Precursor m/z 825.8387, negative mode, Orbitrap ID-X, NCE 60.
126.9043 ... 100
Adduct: [M+Cl]-
Neutral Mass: 790.8698
Formula: C18H24I3N3O8
Class: Benzene and substituted derivatives / Benzoic acids and derivatives
Smiles: C(O)C(O)CNC(=O)c1c(I)c(C(=O)NCCO)c(I)c(N(CC(O)CO)C(C)=O)c1I
Name: ioxilan
